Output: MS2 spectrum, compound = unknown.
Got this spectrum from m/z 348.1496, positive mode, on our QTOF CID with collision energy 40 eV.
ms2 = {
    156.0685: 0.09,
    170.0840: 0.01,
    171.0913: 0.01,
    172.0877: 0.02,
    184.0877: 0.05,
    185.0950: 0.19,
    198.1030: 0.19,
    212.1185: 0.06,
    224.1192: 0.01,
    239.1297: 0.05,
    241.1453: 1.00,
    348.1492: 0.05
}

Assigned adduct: [M+H]+. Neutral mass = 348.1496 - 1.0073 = 347.1423 Da.
Searched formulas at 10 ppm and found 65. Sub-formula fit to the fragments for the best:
C14H15F2N9 +1.4 ppm, 100%
C11H16F3N9O -1.9 ppm, 100%
C16H21N5O2S +2.1 ppm, 100%
C21H18FN3O -3.1 ppm, 100%
C16H21N5O2S or C14H15F2N9? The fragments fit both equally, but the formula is C16H21N5O2S (+2.1 ppm, RDBE 9).
Key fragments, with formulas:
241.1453 C14H17N4+, loss of C2H5NO2S
239.1297 C14H15N4+, loss of C2H7NO2S
212.1185 C13H14N3+, loss of C3H8N2O2S
198.1030 C12H12N3+, loss of C4H10N2O2S
156.0685 C10H8N2+, loss of C6H14N3O2S
Parts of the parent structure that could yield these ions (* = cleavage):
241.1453 *N1CCN(c2ccnc(-c3ccccc3)n2)CC1
239.1297 *N1CCN(c2ccnc(-c3ccccc3)n2)CC1
156.0685 *c1ccnc(-c2ccccc2)n1
The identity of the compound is CCNS(=O)(=O)N1CCN(c2ccnc(-c3ccccc3)n2)CC1, formula C16H21N5O2S.
